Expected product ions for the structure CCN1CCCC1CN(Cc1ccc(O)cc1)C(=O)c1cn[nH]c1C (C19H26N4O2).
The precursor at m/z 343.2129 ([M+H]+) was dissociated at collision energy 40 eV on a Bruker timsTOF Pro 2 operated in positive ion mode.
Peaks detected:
LARGE: [107.050 / 109.040 / 112.113]
MEDIUM: [77.039 / 84.081 / 129.139 / 237.171]
SMALL: [155.118]
CCS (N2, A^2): 183.1
